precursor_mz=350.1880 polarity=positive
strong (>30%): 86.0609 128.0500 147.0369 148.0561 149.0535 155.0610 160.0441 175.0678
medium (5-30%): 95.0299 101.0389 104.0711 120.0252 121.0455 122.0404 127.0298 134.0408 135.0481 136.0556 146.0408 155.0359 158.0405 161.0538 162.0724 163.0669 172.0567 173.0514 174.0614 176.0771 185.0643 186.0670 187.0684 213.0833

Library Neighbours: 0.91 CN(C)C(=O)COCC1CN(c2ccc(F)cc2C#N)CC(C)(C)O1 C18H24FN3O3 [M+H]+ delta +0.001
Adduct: [M+H]+
Candidate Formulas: C19H28NO3P (+0.1 ppm), C18H24FN3O3 (+1.6 ppm), C18H24F5N (-6.2 ppm); 39 CHNOPSFCl formulas within 10 ppm
Formula: C18H24FN3O3
Fragments: 175.0678 C10H8FN2+, 160.0441 C9H5FN2+, 149.0535 C8H6FN2+, 148.0561 C9H7FN+, 147.0369 C8H4FN2+
Groups: amide, aniline nitrogen, nitrile, benzene ring, morpholine, aryl fluoride
Smiles: CN(C)C(=O)COCC1CN(c2cccc(F)c2C#N)CC(C)(C)O1
Instrument: Bruker timsTOF Pro 2
Collision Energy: 60 eV
Ccs: 178.4
